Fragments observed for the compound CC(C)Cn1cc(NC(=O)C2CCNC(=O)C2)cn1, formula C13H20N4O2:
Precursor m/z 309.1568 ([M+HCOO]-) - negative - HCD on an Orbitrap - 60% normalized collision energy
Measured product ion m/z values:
- Major (above 30% of base peak): 44.998
- Moderate (5-30%): 41.998 96.045 108.020 124.040 219.102
- Minor (below 5%): 81.033
